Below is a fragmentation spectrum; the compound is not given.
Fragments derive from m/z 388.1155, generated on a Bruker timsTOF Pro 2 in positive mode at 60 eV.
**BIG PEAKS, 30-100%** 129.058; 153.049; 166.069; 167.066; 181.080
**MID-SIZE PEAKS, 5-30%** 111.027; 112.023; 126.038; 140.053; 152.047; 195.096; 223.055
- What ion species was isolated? [M+H]+
- Give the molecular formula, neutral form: C19H21N3O2S2
- Elucidated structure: CCc1nc2c(s1)C(N(C)S(=O)(=O)c1cccc3cnccc13)CCC2
